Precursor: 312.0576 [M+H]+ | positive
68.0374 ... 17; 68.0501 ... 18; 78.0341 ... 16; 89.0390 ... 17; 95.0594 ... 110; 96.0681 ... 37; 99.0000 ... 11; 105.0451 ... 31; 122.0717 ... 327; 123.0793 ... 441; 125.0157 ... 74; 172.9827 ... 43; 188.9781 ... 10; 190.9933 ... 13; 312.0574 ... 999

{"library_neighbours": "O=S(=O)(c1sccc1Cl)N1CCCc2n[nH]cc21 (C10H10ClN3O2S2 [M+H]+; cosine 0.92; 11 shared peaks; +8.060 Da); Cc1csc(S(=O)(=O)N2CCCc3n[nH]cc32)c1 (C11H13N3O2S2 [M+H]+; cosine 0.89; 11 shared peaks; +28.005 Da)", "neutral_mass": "311.0495", "candidate_formulas": "C10H9N5O7 (+0.4 ppm), C8H9ClF3N7O (-1.9 ppm), C13H14ClN3O2S (+2.6 ppm), C8H14ClF4N3OS (+6.8 ppm); 72 CHNOPSFCl formulas within 10 ppm", "formula": "C13H14ClN3O2S", "precursor_ion": "C13H15ClN3O2S+", "diagnostic_ions": "125.0157 = chlorobenzyl", "smiles": "Cc1cccc(S(=O)(=O)N2CCCc3n[nH]cc32)c1Cl", "instrument": "Bruker timsTOF Pro 2", "collision_energy": "20/40/60 eV combined", "ccs": "168.8"}
